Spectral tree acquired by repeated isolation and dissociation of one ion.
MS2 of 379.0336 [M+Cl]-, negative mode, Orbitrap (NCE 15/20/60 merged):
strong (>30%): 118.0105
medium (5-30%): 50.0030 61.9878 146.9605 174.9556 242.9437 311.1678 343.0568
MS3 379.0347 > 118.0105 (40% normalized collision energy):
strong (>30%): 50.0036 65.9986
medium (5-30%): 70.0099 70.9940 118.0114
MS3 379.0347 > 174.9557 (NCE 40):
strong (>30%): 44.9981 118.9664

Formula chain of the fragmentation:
C14H14ClF2N2O4S- -(C10H12ClNO3S)-> C4H2F2NO-
- Candidate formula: C14H14F2N2O4S
- SMILES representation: O=S(=O)(NCc1cc(C(F)F)on1)c1ccc2c(c1)CCCO2
